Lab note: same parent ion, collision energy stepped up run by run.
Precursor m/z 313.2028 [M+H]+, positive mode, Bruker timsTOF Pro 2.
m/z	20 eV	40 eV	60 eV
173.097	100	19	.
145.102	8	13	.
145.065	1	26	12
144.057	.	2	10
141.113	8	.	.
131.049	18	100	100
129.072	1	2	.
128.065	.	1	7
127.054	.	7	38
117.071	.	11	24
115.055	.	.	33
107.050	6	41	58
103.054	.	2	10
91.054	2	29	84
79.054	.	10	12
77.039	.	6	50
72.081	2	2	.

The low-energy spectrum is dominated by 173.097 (C12H13O+), the high-energy spectrum by 131.049 (C9H7O+).
Formula: C18H24N4O
Smiles: CC(CCn1cncn1)NC1CC2(CCC2)Oc2ccccc21
Name: N-[4-(1H-1,2,4-triazol-1-yl)butan-2-yl]-3,4-dihydrospiro[1-benzopyran-2,1'-cyclobutan]-4-amine
